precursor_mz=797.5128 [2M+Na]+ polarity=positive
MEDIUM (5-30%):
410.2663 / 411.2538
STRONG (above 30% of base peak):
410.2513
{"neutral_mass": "387.2634", "formula": "C21H33N5O2", "instrument": "Bruker timsTOF Pro 2", "collision_energy": "stepped 20/40/60 eV", "ccs": "281.8"}
